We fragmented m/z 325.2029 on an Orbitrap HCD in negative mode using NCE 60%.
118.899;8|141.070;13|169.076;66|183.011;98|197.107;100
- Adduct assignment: [M-H]-
- Monoisotopic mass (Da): 326.2107
- State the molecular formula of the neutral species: C19H26N4O
- Index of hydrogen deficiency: 9
